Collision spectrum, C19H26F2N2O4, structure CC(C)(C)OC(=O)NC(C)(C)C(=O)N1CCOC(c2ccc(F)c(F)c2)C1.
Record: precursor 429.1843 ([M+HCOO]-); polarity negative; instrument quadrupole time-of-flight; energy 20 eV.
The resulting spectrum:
+++, > 30 % at m/z 155.0313 [C8H5F2O-],309.1053 [C15H15F2N2O3-],383.1784 [C19H25F2N2O4-].
++, 5–30 % at m/z 128.0353 [C5H6NO3-].
+, ≤ 5 % at m/z 222.0728.
Ion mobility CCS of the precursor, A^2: 194.6
